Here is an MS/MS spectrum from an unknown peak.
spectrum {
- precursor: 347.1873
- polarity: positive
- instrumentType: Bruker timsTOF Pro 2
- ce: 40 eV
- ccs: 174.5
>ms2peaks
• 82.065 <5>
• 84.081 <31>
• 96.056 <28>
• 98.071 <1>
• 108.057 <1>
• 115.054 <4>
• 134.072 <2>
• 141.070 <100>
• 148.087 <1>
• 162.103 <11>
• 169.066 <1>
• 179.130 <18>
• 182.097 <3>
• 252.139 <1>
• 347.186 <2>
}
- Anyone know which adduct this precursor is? [M+H]+
- Give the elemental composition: C21H22N4O
- SMILES: c1(CC(=O)N2CCC(Nc3cccnn3)CC2)cccc2ccccc12
